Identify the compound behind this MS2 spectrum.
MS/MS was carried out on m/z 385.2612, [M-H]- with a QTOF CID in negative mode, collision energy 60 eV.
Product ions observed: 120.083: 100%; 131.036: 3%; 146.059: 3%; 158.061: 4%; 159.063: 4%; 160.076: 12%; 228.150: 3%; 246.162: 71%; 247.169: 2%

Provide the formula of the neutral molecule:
C22H34N4O2
Annotation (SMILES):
CCc1ccccc1NC(=O)CN1CCN(C(=O)NC2CCC(C)CC2)CC1
